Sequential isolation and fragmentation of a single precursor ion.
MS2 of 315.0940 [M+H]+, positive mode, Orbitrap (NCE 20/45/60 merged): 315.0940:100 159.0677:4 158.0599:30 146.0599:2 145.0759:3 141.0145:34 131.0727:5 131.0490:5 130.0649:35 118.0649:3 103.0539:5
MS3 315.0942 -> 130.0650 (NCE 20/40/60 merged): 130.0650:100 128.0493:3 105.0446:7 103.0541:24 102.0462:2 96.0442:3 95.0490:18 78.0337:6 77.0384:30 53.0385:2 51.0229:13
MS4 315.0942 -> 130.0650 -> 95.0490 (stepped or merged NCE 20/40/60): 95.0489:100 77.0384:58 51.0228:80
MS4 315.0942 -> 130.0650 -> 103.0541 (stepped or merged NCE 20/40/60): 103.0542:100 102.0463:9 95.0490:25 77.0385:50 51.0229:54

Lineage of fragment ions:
C17H13F2N2O2+ -(C8H5F2NO2)-> C9H8N+ -(CHN)-> C8H7+
Q: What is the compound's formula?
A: C17H12F2N2O2
Q: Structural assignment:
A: O=C(NCc1ccc(-c2ccoc2)nc1)c1c(F)cccc1F
